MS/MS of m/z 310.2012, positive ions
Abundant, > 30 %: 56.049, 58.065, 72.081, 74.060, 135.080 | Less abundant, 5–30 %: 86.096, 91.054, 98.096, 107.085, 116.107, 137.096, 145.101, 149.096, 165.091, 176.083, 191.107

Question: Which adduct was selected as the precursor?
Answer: [M+H]+
Question: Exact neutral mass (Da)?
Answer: 309.1940
Question: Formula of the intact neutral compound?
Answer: C17H27NO4
Question: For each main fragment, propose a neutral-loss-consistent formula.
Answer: 135.080 C9H11O+; 58.065 C3H8N+; 56.049 C3H6N+
Question: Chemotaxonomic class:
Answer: Benzenoids > Phenol esters
Question: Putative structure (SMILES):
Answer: CC(=O)Oc1c(C)cc(OCC(O)CNC(C)C)c(C)c1C
Question: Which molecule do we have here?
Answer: Metipranolol
Question: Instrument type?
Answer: Orbitrap ID-X
Question: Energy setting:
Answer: NCE 60%
